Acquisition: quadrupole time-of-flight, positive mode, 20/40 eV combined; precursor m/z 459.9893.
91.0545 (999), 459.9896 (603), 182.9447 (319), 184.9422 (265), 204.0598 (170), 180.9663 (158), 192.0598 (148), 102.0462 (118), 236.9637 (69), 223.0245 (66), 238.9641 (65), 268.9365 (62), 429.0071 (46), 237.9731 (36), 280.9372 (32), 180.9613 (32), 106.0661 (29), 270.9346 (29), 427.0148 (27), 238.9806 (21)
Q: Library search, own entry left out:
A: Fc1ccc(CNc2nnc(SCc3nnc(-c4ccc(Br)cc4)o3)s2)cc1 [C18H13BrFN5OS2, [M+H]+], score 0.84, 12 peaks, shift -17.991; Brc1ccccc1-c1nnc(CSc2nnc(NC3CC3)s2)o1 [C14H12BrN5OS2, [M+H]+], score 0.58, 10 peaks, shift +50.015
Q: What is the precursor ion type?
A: [M+H]+
Q: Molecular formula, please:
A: C18H14BrN5OS2
Q: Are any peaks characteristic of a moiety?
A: 91.0545 = benzyl/tropylium
Q: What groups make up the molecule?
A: thioether; benzene ring; aryl bromide
Q: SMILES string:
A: Brc1ccc(-c2nnc(CSc3nnc(NCc4ccccc4)s3)o2)cc1
Q: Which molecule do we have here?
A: N-benzyl-5-({[5-(4-bromophenyl)-1,3,4-oxadiazol-2-yl]methyl}sulfanyl)-1,3,4-thiadiazol-2-amine
